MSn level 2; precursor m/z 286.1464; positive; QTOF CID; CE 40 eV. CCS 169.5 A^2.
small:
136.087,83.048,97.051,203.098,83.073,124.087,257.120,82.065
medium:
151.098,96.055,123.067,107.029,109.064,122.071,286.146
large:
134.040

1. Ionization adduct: [M+H]+
2. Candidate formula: C15H16FN5
3. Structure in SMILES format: N#Cc1ccc(F)c(CN2CCCC(c3nnc[nH]3)C2)c1
